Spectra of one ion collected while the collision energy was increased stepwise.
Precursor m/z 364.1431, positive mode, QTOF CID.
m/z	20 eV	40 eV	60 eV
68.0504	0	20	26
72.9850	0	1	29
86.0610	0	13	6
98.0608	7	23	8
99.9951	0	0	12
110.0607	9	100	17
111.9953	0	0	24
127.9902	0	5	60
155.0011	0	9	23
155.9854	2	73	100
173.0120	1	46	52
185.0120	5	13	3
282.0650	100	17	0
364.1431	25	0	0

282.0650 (C12H13ClN3O3+) dominates at low energy and 155.9854 (C6H3ClNO2+) at high energy.
1. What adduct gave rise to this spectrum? [M+H]+
2. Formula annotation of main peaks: 282.0650 C12H13ClN3O3+; 185.0120 C7H6ClN2O2+; 173.0120 C6H6ClN2O2+; 155.9854 C6H3ClNO2+; 155.0011 C6H4ClN2O+; 127.9902 C5H3ClNO+; 111.9953 C5H3ClN+; 110.0607 C6H8NO+
3. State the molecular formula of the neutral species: C18H22ClN3O3
4. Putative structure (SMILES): Cc1noc(C)c1CNC(=O)c1cnc(OC2CCCCC2)c(Cl)c1
5. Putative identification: 5-chloro-6-(cyclohexyloxy)-N-[(3,5-dimethyl-1,2-oxazol-4-yl)methyl]pyridine-3-carboxamide
